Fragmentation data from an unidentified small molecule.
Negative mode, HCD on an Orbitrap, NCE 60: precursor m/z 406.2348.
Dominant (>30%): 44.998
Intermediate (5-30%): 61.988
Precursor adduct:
[M+HCOO]-
Anyone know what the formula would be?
C20H31N3O3
Structure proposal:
COc1ccc(CC2CCN(C(=O)NCCNC(=O)C(C)C)CC2)cc1
